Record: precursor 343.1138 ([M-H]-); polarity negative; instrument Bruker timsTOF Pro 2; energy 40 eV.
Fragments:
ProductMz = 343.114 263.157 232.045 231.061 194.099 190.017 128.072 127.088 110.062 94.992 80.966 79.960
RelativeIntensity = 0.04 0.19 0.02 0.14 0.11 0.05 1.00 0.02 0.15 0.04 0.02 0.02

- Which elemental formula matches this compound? C15H21FN2O4S
- Give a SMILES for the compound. O=C(O)C1CCCN(S(=O)(=O)NCCCc2cccc(F)c2)C1
